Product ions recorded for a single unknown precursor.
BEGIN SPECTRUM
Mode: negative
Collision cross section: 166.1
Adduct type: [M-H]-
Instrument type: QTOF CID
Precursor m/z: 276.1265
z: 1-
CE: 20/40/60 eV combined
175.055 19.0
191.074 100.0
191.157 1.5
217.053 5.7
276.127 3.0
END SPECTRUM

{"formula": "C13H16FN5O", "smiles": "CC(C)NC(=O)NCc1nc(-c2ccc(F)cc2)n[nH]1"}
